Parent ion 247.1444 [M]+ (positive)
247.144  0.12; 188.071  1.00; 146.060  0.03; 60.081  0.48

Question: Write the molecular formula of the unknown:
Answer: C14H19N2O2+
Question: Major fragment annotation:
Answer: 188.071 C11H10NO2+, 60.081 C3H10N+
Question: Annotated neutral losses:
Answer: C3H9N (trimethylamine) to 188.071
Question: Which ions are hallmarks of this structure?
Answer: 60.081 = protonated trimethylamine
Question: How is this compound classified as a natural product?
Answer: Alkaloids; Tryptophan alkaloids; Simple indole alkaloids
Question: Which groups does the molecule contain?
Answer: carboxylic acid, quaternary ammonium, benzene ring, indole
Question: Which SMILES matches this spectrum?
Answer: c1ccc2c(CC(C(=O)O)[N+](C)(C)C)c[nH]c2c1
Question: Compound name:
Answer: Hypaphorine
Question: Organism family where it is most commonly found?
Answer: Fabaceae
Question: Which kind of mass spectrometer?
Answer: Orbitrap ID-X
Question: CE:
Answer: NCE 15%
